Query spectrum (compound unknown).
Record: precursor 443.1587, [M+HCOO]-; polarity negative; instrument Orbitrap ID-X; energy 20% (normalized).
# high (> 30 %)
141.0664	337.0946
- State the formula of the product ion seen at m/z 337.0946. C16H18ClN2O4-
- Which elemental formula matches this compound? C19H27ClN2O5
- Molecule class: Hybrid peptides
- Give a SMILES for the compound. COC(=O)CC(NC(=O)C(NC(=O)OC(C)C)C(C)C)c1ccc(Cl)cc1
- Which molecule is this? (S,S)-Valifenalate
